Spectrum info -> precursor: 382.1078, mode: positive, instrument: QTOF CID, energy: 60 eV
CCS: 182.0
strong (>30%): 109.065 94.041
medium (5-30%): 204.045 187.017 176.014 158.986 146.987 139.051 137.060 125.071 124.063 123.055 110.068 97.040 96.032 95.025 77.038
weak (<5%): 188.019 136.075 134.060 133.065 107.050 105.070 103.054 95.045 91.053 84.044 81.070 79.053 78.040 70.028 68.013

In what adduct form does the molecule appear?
[M+H]+
Neutral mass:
381.0995
Possible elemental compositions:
C9H25ClN5O5PS (+0.7 ppm), C16H19N3O6S (+2.8 ppm), C12H18F3N7S2 (-3.1 ppm), C17H20NO7P (+7.3 ppm), C13H27Cl2FNO4P (-8.8 ppm); 142 CHNOPSFCl formulas within 10 ppm
Neutral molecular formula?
C16H19N3O6S
Note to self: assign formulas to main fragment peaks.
187.017 C6H7N2O3S+; 158.986 C4H3N2O3S+; 124.063 C6H8N2O+; 109.065 C7H9O+; 97.040 C4H5N2O+; 96.032 C4H4N2O+; 95.025 C4H3N2O+; 77.038 C6H5+
Class-specific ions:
77.038 = phenyl
Structure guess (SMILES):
C1COc2c(S(=O)(=O)NC(CC(=O)O)c3cccc(OC)c3)cnn2C1
